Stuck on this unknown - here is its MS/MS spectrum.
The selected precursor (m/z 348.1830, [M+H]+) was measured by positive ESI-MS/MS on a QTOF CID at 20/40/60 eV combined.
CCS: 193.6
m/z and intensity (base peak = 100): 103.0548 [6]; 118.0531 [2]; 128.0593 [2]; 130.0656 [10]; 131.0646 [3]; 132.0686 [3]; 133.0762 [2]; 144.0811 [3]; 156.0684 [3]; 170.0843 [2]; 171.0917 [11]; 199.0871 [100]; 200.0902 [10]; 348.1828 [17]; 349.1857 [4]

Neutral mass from [M+H]+: 348.1830 - 1.0073 = 347.1757 Da.
Mass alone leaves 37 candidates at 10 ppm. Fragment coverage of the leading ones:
C18H26N3O2P -1.6 ppm, 90%
C20H21N5O +3.2 ppm, 88%
C17H25N5OS -6.5 ppm, 90%
Tied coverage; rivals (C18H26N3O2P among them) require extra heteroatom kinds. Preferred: C20H21N5O, +3.2 ppm, RDBE 13.
Reading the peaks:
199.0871 C12H11N2O+, loss of C8H11N3
171.0917 C11H11N2+, loss of C9H11N3O
156.0684 C10H8N2+, loss of C10H14N3O
132.0686 C8H8N2+, loss of C12H14N3O
130.0656 C9H8N+, loss of C11H14N4O
Annotated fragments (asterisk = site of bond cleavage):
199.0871 *C(=O)c1ccc(-n2nc(C)cc2C)cc1
171.0917 *c1ccc(-n2nc(C)cc2C)cc1
132.0686 *CCC(C*)c1cnccn1
Annotation: Cc1cc(C)n(-c2ccc(C(=O)N3CCC(c4cnccn4)C3)cc2)n1, C20H21N5O
Remember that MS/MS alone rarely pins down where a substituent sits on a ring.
